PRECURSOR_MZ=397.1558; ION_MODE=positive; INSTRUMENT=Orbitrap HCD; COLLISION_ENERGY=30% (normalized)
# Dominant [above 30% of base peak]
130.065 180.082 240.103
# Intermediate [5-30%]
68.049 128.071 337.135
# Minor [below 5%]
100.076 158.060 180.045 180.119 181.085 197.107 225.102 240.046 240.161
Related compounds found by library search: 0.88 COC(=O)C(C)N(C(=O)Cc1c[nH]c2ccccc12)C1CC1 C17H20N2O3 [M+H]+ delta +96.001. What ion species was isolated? [M+H]+. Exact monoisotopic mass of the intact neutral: 396.1485. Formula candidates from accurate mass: C22H21FN2O4 (0.0 ppm), C16H29ClN2O5S (-0.1 ppm), C19H34Cl2S2 (+1.6 ppm), C13H27ClF2N2O7 (+2.6 ppm), C19H22F2N2O5 (-2.9 ppm); 67 CHNOPSFCl formulas within 5 ppm. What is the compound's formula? C22H21FN2O4. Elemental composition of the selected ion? C22H22FN2O4+. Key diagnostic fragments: 130.065 = indolylmethyl (quinolinium). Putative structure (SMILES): COC(=O)C1CC(Oc2ccccc2F)CN1C(=O)Cc1c[nH]c2ccccc12.
